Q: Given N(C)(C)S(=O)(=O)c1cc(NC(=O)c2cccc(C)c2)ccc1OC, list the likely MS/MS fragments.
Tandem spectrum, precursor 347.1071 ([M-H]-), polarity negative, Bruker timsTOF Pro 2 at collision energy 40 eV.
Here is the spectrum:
106.0287 <3>
134.0249 <85>
149.0116 <7>
196.0772 <4> C13H10NO-
210.0914 <3> C14H12NO-
212.0727 <3>
224.0719 <6> C14H10NO2-
225.0797 <100> C14H11NO2-
238.0870 <6> C15H12NO2-
240.0668 <33>
241.0289 <29> C9H9N2O4S-
289.0434 <5>
332.0858 <7> C16H16N2O4S-
